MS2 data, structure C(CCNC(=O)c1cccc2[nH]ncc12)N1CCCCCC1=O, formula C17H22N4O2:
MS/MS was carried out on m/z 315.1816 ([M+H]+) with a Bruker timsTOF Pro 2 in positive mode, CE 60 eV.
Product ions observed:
- 90.0345 41
- 98.0970 23 C6H12N+
- 117.0453 100 C7H5N2+
- 126.0920 6 C7H12NO+
- 145.0413 47 C8H5N2O+
- 153.1391 4 C9H17N2+
- 154.1232 3 C9H16NO+
